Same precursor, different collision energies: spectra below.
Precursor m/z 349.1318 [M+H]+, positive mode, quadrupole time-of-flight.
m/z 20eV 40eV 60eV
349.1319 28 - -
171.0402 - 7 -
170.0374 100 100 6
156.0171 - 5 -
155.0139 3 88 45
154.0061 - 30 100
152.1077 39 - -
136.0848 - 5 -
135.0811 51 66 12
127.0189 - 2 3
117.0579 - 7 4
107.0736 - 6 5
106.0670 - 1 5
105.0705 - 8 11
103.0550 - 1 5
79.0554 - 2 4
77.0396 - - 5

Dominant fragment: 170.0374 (C8H9ClNO+) at low energy, 154.0061 (C7H5ClNO+) at high energy.
Fragments	170.0374 C8H9ClNO+, 154.0061 C7H5ClNO+, 152.1077 C9H14NO+, 135.0811 C9H11O+, 105.0705 C8H9+
Formula	C18H21ClN2O3
Smiles	COc1ccc(CCNC(=O)CNc2cc(Cl)ccc2OC)cc1
